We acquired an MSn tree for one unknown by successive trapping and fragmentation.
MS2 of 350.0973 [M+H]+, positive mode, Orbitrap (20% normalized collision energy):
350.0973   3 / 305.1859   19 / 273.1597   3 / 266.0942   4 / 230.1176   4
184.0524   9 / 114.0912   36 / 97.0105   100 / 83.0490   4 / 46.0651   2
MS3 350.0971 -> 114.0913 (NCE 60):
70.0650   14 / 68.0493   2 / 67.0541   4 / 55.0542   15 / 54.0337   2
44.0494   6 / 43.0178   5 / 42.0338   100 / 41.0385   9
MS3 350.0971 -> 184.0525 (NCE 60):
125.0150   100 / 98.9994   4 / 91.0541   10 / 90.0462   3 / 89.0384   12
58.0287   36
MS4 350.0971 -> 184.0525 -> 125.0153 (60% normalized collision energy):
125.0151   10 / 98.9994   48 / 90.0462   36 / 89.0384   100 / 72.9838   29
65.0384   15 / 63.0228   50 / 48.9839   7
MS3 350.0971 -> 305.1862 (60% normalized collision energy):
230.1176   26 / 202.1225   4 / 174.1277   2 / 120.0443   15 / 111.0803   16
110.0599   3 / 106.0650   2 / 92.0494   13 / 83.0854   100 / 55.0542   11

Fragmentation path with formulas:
C18H21ClNO2S+ -(C12H9ClOS)-> C6H12NO+
C18H21ClNO2S+ -(C9H10OS)-> C9H11ClNO+ -(C2H5NO)-> C7H6Cl+
1. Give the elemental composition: C18H20ClNO2S
2. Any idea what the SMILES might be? c1ccsc1CN(C(=O)Cc1ccccc1Cl)C1CCOCC1
